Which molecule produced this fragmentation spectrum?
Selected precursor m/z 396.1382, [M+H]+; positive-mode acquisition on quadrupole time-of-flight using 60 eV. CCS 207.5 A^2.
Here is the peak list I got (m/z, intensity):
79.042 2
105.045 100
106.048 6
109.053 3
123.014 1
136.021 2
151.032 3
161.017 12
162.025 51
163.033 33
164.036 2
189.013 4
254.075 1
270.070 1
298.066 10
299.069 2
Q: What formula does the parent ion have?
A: C21H22N3O3S+
Q: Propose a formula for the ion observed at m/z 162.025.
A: C8H6N2S+
Q: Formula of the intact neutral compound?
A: C21H21N3O3S
Q: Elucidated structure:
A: O=C(Nc1ccc(OC2CCCCC2O)cc1)c1cnc(-c2ccncc2)s1
